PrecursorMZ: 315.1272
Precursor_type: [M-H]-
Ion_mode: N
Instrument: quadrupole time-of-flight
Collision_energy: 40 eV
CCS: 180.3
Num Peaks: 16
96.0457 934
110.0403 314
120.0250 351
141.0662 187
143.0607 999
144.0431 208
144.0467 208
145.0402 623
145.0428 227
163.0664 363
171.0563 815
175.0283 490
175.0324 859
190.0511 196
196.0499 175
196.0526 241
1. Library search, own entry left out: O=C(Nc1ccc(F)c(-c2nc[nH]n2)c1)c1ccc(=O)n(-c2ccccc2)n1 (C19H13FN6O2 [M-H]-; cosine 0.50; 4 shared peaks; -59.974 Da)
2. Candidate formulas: C16H17FN4O2 (+2.9 ppm), C13H27ClFO3P (-8.1 ppm), C11H26ClN2O4P (+8.2 ppm), C11H15F3N8 (-8.5 ppm), C14H25N2O2PS (-9.4 ppm); 48 CHNOPSFCl formulas within 10 ppm
3. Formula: C16H17FN4O2
4. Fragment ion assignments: 190.0511 C8H6N4O2-, 145.0402 C8H5N2O-, 143.0607 C9H7N2-, 141.0662 C6H9N2O2-, 96.0457 C5H6NO-
5. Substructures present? amide, lactam, benzene ring, pyrazole, aryl fluoride
6. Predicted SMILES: Cc1c(NC(=O)C2CCCC(=O)N2)cnn1-c1ccccc1F
